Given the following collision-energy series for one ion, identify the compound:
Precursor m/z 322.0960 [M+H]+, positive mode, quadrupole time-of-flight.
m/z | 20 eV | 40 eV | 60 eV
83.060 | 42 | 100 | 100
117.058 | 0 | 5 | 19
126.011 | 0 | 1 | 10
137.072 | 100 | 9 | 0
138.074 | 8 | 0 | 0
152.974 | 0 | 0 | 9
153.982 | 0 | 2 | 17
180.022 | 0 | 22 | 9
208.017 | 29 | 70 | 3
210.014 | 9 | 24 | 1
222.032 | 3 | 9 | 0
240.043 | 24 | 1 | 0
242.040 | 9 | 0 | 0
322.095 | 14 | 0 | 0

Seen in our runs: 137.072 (C7H9N2O+) tops the low-energy scan, 83.060 (C4H7N2+) tops the high-energy scan.
fragments: 240.043 C11H11ClNO3+, 208.017 C10H7ClNO2+, 180.022 C9H7ClNO+, 137.072 C7H9N2O+, 126.011 C6H5ClN+, 83.060 C4H7N2+
formula: C15H16ClN3O3
smiles: COC(=O)c1cc(Cl)cc(NC(=O)CCn2cc(C)cn2)c1
